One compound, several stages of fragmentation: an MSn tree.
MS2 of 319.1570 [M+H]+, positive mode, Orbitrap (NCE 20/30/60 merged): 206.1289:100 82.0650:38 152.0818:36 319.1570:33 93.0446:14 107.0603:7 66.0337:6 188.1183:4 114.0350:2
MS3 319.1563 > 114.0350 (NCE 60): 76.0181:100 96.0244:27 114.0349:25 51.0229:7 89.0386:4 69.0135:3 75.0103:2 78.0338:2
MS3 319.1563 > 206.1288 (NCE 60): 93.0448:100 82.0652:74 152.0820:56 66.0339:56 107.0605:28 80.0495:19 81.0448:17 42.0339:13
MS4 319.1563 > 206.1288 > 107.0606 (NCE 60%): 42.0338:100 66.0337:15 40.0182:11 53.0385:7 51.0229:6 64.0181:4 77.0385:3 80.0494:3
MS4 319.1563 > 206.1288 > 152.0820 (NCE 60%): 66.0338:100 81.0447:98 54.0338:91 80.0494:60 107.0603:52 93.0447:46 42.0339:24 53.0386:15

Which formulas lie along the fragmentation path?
C16H20FN4O2+ -(C11H15N3O)-> C5H5FNO+
C16H20FN4O2+ -(C5H4FNO)-> C11H16N3O+ -(C5H9NO)-> C6H7N2+
C16H20FN4O2+ -(C5H4FNO)-> C11H16N3O+ -(C4H6)-> C7H10N3O+
{"formula": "C16H19FN4O2", "smiles": "C1CN(c2cc(C)nc(CO)n2)CCC1Oc1ncccc1F"}
